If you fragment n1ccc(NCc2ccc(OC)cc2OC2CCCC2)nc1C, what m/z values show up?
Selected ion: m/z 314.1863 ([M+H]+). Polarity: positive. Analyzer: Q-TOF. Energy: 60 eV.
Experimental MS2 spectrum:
ProductMz | relative abundance | Annotation
66.0470 | 3 | C5H6+
77.0394 | 31 | C6H5+
79.0549 | 29 | C6H7+
81.0706 | 12 | C6H9+
91.0551 | 3 | C7H7+
94.0419 | 27 | C4H4N3+
105.0343 | 3 | C7H5O+
109.0653 | 62 | C7H9O+
137.0601 | 100 | C8H9O2+
